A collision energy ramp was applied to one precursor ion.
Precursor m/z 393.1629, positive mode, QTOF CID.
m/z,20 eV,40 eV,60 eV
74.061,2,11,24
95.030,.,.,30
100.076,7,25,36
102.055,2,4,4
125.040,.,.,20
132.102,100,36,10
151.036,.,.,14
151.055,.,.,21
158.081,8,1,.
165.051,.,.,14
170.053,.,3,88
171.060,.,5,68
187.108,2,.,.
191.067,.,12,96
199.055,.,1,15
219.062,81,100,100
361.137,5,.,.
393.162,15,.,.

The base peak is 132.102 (C6H14NO2+) when the collision energy is low and 219.062 (C13H9F2O+) when it is high.
Adduct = [M+H]+
Fragments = 219.062 C13H9F2O+; 199.055 C13H8FO+; 191.067 C12H9F2+; 171.060 C12H8F+; 170.053 C12H7F+; 132.102 C6H14NO2+; 125.040 C7H6FO+; 100.076 C5H10NO+
Formula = C20H22F2N2O4
Smiles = COCC1CN(C(=O)NCc2ccc(Oc3ccccc3F)c(F)c2)CCO1
